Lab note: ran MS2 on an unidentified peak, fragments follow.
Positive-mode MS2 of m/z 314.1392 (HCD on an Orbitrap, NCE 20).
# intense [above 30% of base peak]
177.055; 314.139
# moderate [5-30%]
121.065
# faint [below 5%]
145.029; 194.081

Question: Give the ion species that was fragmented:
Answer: [M+H]+
Question: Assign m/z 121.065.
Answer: C8H9O+
Question: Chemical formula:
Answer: C18H19NO4
Question: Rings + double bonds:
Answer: 10
Question: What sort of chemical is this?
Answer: Phenols / Methoxyphenols
Question: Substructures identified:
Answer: amide; phenol; methoxy; benzene ring
Question: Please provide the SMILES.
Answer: COc1cc(C=CC(=O)NCCc2ccc(O)cc2)ccc1O
Question: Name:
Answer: N-trans-Feruloyltyramine
Question: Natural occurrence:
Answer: Piper nigrum, Tinospora crispa, Capsicum annuum, Tribulus terrestris and 67 more
